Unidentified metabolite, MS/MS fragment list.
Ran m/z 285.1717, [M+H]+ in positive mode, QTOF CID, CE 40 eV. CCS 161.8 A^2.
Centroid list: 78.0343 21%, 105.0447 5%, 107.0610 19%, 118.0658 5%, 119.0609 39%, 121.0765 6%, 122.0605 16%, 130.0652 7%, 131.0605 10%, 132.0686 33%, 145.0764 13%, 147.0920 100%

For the [M+H]+ case the neutral comes to 285.1717 - 1.0073 = 284.1644 Da.
A 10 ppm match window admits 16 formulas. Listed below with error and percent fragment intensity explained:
C13H21FN4O2 -1.5 ppm, 89%
C16H20N4O +2.5 ppm, 100%
C14H25N2O2P -3.3 ppm, 89%
C9H17FN10 +7.9 ppm, 94%
C13H24N4OS -9.4 ppm, 89%
Fragments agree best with C16H20N4O, which has 9 rings plus double bonds and a +2.5 ppm error.
Key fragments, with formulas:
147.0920 C9H11N2+, loss of C7H10N2O
132.0686 C8H8N2+, loss of C8H13N2O
119.0609 C7H7N2+, loss of C9H14N2O
107.0610 C6H7N2+, loss of C10H14N2O
78.0343 C5H4N+, loss of C11H17N3O
Matched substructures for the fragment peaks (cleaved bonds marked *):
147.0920 *C1CCN(c2ccccn2)C1
132.0686 *CCN(C*)c1ccccn1
78.0343 *c1ccccn1
We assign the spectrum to N-[(6-methoxypyridin-2-yl)methyl]-1-(pyridin-2-yl)pyrrolidin-3-amine, formula C16H20N4O, SMILES COc1cccc(CNC2CCN(c3ccccn3)C2)n1.
